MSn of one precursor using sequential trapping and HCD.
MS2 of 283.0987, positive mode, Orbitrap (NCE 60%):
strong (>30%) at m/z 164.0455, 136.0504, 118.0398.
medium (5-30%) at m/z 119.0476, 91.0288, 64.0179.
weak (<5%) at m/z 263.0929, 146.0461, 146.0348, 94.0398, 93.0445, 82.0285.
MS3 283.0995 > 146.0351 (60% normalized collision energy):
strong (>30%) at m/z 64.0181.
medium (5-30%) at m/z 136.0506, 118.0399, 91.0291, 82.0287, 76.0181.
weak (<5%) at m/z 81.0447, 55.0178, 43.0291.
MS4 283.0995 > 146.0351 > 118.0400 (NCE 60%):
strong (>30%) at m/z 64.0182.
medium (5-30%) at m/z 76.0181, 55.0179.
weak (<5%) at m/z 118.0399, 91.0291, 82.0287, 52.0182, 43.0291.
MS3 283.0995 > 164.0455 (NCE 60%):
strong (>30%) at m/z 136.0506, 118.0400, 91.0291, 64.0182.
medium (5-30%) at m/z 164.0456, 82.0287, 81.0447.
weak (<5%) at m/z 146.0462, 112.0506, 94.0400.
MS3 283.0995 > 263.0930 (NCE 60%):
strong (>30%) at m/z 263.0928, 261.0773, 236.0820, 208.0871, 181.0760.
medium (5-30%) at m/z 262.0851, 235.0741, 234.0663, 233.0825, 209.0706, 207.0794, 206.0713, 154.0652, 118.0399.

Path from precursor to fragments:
C15H12FN4O+ -(C8H8FN)-> C7H4N3O+ -(CO)-> C6H4N3+
C15H12FN4O+ -(FH)-> C15H11N4O+
{"adduct": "[M+H]+", "formula": "C15H11FN4O", "smiles": "O=C(c1ccnc2nc[nH]c12)N1CCc2ccc(F)cc21", "name": "6-fluoro-1-{3H-imidazo[4,5-b]pyridine-7-carbonyl}-2,3-dihydro-1H-indole"}
